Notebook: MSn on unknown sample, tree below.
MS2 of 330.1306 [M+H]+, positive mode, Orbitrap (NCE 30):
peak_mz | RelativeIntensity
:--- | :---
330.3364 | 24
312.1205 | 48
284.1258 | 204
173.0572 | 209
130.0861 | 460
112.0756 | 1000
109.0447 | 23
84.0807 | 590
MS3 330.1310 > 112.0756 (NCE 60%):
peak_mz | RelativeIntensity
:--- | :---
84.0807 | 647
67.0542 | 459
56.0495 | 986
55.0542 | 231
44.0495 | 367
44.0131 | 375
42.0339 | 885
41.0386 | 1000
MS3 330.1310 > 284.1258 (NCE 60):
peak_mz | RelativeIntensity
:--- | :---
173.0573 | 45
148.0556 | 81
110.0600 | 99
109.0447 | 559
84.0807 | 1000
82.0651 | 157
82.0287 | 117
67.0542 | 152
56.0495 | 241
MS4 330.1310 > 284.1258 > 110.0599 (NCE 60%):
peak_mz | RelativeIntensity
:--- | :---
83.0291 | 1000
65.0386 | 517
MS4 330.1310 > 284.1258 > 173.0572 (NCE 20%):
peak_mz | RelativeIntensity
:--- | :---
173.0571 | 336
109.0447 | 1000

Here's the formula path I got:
C16H19F3NO3+ -(C10H9F3O2)-> C6H10NO+
C16H19F3NO3+ -(CH2O2)-> C15H17F3NO+ -(C9H9F3)-> C6H8NO+
C16H19F3NO3+ -(CH2O2)-> C15H17F3NO+ -(C6H9NO)-> C9H8F3+
Formula	C16H18F3NO3
Smiles	O=C(O)C1CCCN(C(=O)CC(c2ccccc2)C(F)(F)F)C1
